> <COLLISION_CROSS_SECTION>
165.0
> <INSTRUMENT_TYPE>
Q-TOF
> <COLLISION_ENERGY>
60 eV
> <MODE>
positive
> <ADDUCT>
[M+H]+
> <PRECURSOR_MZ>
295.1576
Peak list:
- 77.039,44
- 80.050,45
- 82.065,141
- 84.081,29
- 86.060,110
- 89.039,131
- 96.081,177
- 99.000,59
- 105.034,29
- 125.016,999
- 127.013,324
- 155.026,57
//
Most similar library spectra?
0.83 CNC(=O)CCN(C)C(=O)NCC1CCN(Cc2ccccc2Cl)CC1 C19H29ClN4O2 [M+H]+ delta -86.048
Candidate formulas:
C16H23ClN2O (+1.5 ppm), C14H28ClO2P (-4.2 ppm), C17H26S2 (+9.3 ppm), C13H27ClN2OS (-10.0 ppm); 23 CHNOPSFCl formulas within 10 ppm
Deduce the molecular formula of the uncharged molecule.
C16H23ClN2O
Assign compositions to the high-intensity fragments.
125.016 C7H6Cl+; 96.081 C6H10N+; 82.065 C5H8N+
The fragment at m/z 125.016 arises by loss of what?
C9H18N2O
Characteristic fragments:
125.016 = chlorobenzyl; 84.081 = tetrahydropyridinium (piperidine type); 77.039 = phenyl
List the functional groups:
amide, tertiary amine, benzene ring, piperidine, aryl chloride
Assigned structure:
NC(=O)CC1CCN(CCCc2ccc(Cl)cc2)CC1
